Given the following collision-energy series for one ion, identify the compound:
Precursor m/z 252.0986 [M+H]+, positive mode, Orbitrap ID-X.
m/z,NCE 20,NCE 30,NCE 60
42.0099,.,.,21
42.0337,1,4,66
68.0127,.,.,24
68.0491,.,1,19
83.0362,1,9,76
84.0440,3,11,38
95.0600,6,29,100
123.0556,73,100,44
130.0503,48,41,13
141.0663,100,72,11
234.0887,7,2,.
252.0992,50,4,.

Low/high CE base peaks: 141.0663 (C6H9N2O2+) / 95.0600 (C5H7N2+).
FRAGMENTS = 141.0663 C6H9N2O2+, 130.0503 C5H8NO3+, 123.0556 C6H7N2O+, 95.0600 C5H7N2+, 84.0440 C4H6NO+, 83.0362 C4H5NO+, 68.0491 C4H6N+, 68.0127 C3H2NO+
FORMULA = C11H13N3O4
SMILES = Cc1cc(=O)c(COC(=O)C2CNC(=O)C2)n[nH]1
